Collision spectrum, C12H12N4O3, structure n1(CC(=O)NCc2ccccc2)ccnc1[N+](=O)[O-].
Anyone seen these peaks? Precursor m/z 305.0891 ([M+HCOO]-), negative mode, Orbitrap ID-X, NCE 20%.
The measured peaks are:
x = [45.9929, 44.9977]
I = [100, 7]
ann = ["NO2-", ""]
